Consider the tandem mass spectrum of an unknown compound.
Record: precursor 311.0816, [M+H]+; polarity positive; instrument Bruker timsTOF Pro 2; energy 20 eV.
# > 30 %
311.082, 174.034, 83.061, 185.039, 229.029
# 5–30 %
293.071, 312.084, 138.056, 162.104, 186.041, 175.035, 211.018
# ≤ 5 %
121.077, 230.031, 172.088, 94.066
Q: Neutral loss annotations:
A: H2O (water) to 293.071
Q: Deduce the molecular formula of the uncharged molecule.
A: C12H14N4O4S
Q: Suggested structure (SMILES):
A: Cn1cnc(S(=O)(=O)NCCc2cccc(C(=O)O)n2)c1
